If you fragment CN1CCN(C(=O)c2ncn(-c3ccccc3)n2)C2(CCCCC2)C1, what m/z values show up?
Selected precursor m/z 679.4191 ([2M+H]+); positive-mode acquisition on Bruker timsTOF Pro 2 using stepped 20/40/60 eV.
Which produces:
over 30%: 215.0933; 340.2141 | 5 to 30%: 229.1093; 246.1362 | up to 5%: 126.1285
CCS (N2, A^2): 263.4
